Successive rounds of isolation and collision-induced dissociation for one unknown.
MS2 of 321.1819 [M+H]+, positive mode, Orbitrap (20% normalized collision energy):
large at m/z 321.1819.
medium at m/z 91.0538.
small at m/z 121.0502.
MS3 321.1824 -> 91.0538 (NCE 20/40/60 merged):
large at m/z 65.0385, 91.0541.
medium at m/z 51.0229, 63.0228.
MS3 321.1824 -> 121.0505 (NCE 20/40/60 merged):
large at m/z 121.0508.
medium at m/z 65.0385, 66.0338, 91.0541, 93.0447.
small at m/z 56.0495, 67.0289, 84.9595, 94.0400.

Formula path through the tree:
C18H21N6+ -(C11H14N6)-> C7H7+
C18H21N6+ -(C13H16N2)-> C5H5N4+
Question: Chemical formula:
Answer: C18H20N6
Question: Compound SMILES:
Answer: c1ccc(CN2CC3CN(c4ncnc5[nH]ncc45)CC3C2)cc1
Question: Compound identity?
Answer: 2-benzyl-5-{1H-pyrazolo[3,4-d]pyrimidin-4-yl}-octahydropyrrolo[3,4-c]pyrrole
